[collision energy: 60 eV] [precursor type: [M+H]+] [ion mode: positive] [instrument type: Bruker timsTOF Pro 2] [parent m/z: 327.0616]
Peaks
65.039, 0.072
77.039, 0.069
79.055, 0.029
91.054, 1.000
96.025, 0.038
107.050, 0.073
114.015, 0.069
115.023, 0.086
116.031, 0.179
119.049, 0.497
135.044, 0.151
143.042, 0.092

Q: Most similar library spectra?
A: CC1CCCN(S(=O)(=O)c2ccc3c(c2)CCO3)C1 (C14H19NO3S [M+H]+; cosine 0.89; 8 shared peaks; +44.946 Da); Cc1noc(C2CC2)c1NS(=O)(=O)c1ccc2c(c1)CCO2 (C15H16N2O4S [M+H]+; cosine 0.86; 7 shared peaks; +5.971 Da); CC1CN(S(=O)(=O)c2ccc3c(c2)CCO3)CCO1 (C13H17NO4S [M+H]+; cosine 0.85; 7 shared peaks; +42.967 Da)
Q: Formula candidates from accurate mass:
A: C12H7ClN10 (-0.1 ppm), C14H12F2N2O3S (+2.0 ppm), C8H13F2N6O2PS (+5.2 ppm); 102 CHNOPSFCl formulas within 10 ppm
Q: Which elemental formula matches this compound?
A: C14H12F2N2O3S
Q: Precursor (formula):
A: C14H13F2N2O3S+
Q: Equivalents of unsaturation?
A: 9
Q: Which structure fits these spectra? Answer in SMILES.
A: c1cc(S(=O)(=O)N(C)c2ncc(F)cc2F)cc2c1OCC2
